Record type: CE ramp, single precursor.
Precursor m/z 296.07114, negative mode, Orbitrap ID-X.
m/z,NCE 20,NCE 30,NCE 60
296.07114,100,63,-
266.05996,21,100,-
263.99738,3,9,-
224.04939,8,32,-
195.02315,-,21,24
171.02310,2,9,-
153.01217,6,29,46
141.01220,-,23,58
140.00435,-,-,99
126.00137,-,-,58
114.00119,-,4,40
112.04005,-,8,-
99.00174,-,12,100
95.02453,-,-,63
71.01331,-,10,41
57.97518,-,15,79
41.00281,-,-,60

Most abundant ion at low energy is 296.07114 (C12H14N3O4S-); at high energy it is 99.00174 (C3H3N2S-).
Question: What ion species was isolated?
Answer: [M-H]-
Question: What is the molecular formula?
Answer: C12H15N3O4S
Question: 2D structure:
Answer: CC(=O)N1CC(C(=O)Nc2ncc(C3(O)COC3)s2)C1
